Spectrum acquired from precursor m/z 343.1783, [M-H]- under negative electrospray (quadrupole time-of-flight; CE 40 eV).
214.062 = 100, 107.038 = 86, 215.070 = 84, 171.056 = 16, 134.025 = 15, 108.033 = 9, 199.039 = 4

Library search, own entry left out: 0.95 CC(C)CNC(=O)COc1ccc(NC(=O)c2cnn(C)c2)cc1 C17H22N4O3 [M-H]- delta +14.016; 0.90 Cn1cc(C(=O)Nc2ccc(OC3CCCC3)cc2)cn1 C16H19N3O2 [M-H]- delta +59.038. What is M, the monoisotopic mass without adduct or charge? 344.1848. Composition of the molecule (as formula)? C18H24N4O3. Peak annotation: 214.062 C11H8N3O2-; 171.056 C10H7N2O-; 134.025 C7H4NO2-; 108.033 C5H4N2O-. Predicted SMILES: CC(C)C(C)NC(=O)COc1ccc(NC(=O)c2cnn(C)c2)cc1.
